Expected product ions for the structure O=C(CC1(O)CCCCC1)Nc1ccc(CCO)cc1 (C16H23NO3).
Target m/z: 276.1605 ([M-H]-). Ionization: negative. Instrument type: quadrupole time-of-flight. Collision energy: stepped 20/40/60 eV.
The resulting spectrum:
strong (>30%): 136.077 [C8H10NO-]
medium (5-30%): 118.067 [C8H8N-] 178.088 [C10H12NO2-]
weak (<5%): 106.066 [C7H8N-] 134.061 [C8H8NO-] 276.161 [C16H22NO3-]
